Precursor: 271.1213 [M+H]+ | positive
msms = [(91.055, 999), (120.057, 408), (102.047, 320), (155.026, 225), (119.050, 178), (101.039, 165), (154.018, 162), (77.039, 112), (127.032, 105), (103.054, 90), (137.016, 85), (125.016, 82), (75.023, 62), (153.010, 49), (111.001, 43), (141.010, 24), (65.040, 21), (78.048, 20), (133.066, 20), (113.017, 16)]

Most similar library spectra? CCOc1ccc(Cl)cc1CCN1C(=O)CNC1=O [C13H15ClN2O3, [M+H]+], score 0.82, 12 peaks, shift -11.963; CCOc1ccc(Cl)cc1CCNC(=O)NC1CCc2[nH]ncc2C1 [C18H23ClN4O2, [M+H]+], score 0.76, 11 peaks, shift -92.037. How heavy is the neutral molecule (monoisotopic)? 270.1135. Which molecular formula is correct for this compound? C13H19ClN2O2. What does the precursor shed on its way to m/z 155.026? C5H12N2O. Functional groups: amide, secondary amine, benzene ring, aryl chloride. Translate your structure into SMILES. CCOc1ccc(Cl)cc1CCNC(=O)CNC. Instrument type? Bruker timsTOF Pro 2. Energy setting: 60 eV. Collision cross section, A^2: 160.8.
